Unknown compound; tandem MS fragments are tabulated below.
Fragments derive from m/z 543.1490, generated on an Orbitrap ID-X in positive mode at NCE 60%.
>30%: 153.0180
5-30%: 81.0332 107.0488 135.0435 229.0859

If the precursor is [M+H]+, then M = 543.1490 - 1.0073 = 542.1417 Da.
5 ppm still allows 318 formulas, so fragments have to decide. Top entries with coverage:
C22H27ClN4O10 +0.3 ppm, 100%
C23H30F4O6S2 -0.5 ppm, 100%
C17H24F2N6O12 -0.6 ppm, 100%
C21H27N4O11P +0.6 ppm, 100%
C27H26O12 -1.3 ppm, 100%
Tied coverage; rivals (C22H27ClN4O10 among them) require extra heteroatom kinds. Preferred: C27H26O12, -1.3 ppm, RDBE 15.
Fragment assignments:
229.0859 C14H13O3+, loss of C13H14O9
153.0180 C7H5O4+, loss of C20H22O8
135.0435 C8H7O2+, loss of C19H20O10
107.0488 C7H7O+, loss of C20H20O11
81.0332 C5H5O+, loss of C22H22O11
Annotated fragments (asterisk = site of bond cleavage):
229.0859 *Oc1ccc(C=Cc2cc(O)cc(O)c2)cc1
153.0180 *C(=O)c1cc(O)c(O)c(O)c1
135.0435 *C=Cc1cc(O)cc(O)c1
The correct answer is Resveratrol 4'-(6-galloylglucoside), C27H26O12, SMILES c1(C(=O)OCC2OC(Oc3ccc(C=Cc4cc(O)cc(O)c4)cc3)C(O)C(O)C2O)cc(O)c(O)c(O)c1.
Which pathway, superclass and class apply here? Shikimates and Phenylpropanoids / Stilbenoids
Usual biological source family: Polygonaceae
